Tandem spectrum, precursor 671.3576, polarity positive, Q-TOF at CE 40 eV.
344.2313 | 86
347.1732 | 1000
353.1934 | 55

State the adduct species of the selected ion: [2M+Na]+. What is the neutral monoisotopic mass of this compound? 324.1838. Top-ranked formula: C20H24N2O2. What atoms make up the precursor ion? C40H48N4NaO4+. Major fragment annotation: 347.1732 C20H24N2NaO2+.
